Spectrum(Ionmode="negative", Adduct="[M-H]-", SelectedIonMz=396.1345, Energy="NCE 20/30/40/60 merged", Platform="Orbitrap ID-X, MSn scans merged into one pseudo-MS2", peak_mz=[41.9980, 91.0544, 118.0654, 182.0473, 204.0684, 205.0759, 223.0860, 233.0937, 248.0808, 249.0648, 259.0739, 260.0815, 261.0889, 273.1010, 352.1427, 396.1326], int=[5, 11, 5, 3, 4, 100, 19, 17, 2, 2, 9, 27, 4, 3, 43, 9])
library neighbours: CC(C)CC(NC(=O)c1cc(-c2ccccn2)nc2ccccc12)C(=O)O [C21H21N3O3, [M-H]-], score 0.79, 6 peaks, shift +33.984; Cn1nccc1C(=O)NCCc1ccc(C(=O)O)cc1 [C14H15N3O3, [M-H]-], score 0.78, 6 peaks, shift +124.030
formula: C24H19N3O3
fragments: 352.1427 C23H18N3O-, 273.1010 C18H13N2O-, 261.0889 C16H11N3O-, 260.0815 C16H10N3O-, 205.0759 C14H9N2-, 118.0654 C8H8N-, 91.0544 C7H7-, 41.9980 CNO-
diagnostic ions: 41.9980 = cyanate
class: Amino acids, peptides, and analogues
groups: carboxylic acid, amide, benzene ring, pyridine
smiles: c1(C(=O)NC(Cc2ccccc2)C(=O)O)cc(-c2ccccn2)nc2ccccc12
